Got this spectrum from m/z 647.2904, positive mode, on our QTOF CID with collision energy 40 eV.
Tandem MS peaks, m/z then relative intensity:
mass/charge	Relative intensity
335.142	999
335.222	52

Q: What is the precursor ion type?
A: [2M+Na]+
Q: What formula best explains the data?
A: C15H24N2O3S
Q: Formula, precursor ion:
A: C30H48N4NaO6S2+
Q: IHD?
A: 5
